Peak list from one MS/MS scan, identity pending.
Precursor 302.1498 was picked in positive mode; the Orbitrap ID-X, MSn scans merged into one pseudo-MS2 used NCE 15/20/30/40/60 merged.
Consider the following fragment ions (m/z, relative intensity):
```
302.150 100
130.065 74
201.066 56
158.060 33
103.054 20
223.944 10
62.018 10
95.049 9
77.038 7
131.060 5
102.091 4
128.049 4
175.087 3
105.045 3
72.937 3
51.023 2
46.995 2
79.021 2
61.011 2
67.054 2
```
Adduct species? [M+H]+
Suggest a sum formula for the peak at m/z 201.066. C11H9N2O2+
Which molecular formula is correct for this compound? C16H19N3O3
DBE: 9
Structural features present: urea; pyridine; furan
Elucidated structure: C1CC(NC(=O)NCc2cccnc2-c2ccco2)CCO1
